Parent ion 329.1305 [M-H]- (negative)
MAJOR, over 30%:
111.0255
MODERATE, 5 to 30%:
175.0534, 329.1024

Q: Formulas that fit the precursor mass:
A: C18H19FN2O3 (-0.6 ppm), C12H27ClN2O4S (-0.7 ppm), C10H21ClF2N6O2 (-1.5 ppm), C20H23ClO2 (-2.7 ppm), C14H23FN4S2 (+9.0 ppm); 58 CHNOPSFCl formulas within 10 ppm
Q: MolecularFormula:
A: C18H19FN2O3
Q: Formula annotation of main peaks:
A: 111.0255 C6H4FO-
Q: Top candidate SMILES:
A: CNC(=O)c1ccc(NC(=O)CCCOc2ccccc2F)cc1
Q: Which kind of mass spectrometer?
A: Bruker timsTOF Pro 2
Q: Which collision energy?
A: 20 eV
Q: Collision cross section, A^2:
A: 197.2
